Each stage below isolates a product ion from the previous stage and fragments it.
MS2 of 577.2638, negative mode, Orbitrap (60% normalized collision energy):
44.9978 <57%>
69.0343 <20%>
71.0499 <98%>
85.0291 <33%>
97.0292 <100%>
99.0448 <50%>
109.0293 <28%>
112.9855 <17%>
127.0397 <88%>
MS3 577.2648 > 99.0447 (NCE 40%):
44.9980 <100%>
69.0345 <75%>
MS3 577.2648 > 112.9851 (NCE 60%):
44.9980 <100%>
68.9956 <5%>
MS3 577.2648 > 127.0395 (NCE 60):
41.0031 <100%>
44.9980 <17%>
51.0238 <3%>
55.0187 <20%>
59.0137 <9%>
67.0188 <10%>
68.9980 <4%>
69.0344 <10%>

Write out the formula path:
C30H41O11- -(C25H34O9)-> C5H7O2-
C30H41O11- -(C24H34O8)-> C6H7O3-
Fragmented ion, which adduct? [M+HCOO]-
What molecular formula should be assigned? C29H40O9
What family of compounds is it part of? Steroids and steroid derivatives / Steroid lactones
Origin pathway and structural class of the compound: Terpenoids / Steroids / Cardenolides
Please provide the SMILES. CC1CC(O)C2(O)OC3CC4(C=O)C(CCC5C4CCC4(C)C(C6=CC(=O)OC6)CCC54O)CC3OC2O1
